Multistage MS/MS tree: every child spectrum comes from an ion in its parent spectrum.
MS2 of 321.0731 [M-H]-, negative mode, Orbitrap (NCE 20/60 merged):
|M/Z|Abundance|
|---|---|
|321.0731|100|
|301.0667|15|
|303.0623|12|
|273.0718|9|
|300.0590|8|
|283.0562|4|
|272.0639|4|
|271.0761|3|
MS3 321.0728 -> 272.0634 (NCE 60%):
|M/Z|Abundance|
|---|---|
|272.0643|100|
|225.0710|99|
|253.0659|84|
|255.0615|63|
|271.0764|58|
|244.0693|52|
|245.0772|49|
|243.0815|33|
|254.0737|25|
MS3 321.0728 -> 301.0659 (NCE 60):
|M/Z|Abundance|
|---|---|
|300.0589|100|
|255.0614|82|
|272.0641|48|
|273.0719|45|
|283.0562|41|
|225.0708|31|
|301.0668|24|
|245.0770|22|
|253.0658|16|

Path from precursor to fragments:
C20H11F2O2- -(FH)-> C20H10FO2-
What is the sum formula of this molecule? C20H12F2O2. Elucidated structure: Oc1c(F)cc2ccccc2c1-c1c(O)c(F)cc2ccccc12. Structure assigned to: (S)-3,3'-Difluoro-[1,1'-binaphthalene]-2,2'-diol.
